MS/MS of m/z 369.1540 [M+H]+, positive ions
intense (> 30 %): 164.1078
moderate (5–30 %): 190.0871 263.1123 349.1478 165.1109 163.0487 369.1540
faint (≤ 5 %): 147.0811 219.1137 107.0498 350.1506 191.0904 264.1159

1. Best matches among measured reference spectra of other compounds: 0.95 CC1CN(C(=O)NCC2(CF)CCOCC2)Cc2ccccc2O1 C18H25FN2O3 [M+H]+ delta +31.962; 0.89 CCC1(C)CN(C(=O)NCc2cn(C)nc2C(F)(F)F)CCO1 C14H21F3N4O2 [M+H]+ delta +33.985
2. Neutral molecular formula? C17H19F3N4O2
3. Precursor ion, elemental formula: C17H20F3N4O2+
4. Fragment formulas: 349.1478 C17H19F2N4O2+, 263.1123 C10H14F3N4O+, 219.1137 C12H15N2O2+, 190.0871 C11H12NO2+, 163.0487 C6H6F3N2+
5. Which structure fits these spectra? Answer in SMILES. CC1CN(C(=O)NCc2cn(C)nc2C(F)(F)F)Cc2ccccc2O1
6. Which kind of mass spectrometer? Bruker timsTOF Pro 2
7. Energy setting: 20 eV
8. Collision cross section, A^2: 176.9
